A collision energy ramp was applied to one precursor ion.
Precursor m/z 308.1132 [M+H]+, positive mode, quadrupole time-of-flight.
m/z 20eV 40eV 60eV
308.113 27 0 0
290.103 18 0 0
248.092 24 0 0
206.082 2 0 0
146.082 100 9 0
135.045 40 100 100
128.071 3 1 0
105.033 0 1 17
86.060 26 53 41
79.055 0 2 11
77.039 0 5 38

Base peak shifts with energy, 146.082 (C6H12NO3+) first, then 135.045 (C8H7O2+) at the top of the ramp.
Formula: C15H17NO6
Smiles: O=C(O)CC1COCCN1C(=O)Cc1ccc2c(c1)OCO2
Name: 2-{4-[2-(1,3-dioxaindan-5-yl)acetyl]morpholin-3-yl}acetic acid
